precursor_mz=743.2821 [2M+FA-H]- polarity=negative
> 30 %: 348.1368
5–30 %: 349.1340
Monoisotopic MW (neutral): 349.1426
Predicted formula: C20H19N3O3
Instrument: Bruker timsTOF Pro 2
Collision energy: 40 eV
CCS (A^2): 260.2
